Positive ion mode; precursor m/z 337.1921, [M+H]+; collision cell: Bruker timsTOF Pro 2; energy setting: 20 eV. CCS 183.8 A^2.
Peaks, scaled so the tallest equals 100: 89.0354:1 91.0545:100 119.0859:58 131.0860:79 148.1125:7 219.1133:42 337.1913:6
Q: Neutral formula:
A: C21H24N2O2
Q: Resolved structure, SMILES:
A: CCC(NC(=O)C(=O)N(Cc1ccccc1)C1CC1)c1ccccc1
